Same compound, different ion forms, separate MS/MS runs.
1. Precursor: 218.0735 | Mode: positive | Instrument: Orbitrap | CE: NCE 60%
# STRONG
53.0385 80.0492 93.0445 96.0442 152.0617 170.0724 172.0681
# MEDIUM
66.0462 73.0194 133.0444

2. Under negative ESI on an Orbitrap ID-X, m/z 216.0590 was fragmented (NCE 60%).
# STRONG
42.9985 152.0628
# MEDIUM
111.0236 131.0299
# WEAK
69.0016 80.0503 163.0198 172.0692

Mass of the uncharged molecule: 217.0662 from 218.0735 as [M+H]+, 217.0663 from 216.0590 as [M-H]-.
Question: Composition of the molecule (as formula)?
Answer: C8H9F2N3O2
Question: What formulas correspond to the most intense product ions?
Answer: from the [M-H]- precursor, 172.0692 C7H8F2N3-, 152.0628 C7H7FN3-, 131.0299 C4H3F2N3-, 111.0236 C4H2FN3-
Question: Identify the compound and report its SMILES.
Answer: C(F)(F)c1nnc2n1CC(C(=O)O)CC2
